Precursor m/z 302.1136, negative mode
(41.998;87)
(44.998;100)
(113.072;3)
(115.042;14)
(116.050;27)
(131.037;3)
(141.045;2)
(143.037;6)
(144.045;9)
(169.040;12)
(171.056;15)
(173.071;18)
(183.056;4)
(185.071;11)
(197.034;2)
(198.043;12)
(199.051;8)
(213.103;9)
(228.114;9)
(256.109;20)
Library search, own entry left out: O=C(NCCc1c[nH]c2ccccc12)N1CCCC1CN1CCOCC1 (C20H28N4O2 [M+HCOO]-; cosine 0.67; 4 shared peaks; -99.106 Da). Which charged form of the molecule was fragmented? [M+HCOO]-. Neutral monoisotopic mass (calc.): 257.1164. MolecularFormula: C14H15N3O2. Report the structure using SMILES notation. O=C1CN(C(=O)c2ccc3cc[nH]c3c2)CCCN1. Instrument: Orbitrap ID-X. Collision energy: 60% (normalized).
